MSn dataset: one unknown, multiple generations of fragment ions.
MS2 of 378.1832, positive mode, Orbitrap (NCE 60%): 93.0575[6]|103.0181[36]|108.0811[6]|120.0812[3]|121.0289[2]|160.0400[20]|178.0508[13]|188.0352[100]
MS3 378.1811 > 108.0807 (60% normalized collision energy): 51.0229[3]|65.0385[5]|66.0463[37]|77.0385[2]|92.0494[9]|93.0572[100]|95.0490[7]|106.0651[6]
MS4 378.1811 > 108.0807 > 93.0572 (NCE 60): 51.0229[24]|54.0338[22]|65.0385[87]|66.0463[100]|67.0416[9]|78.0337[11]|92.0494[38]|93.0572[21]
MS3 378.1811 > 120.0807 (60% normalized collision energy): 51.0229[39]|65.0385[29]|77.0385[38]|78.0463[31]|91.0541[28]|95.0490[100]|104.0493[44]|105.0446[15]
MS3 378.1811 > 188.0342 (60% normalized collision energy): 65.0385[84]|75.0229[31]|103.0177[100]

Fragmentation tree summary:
C22H24N3O3+ -(C15H14N2O3)-> C7H10N+ -(CH3)-> C6H7N+
C22H24N3O3+ -(C14H14N2O3)-> C8H10N+
C22H24N3O3+ -(C12H18N2)-> C10H6NO3+
What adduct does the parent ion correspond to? [M+H]+. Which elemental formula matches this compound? C22H23N3O3. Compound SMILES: CN1C(=O)c2ccc(C(=O)N3CCC(N(C)c4ccccc4)CC3)cc2C1=O.
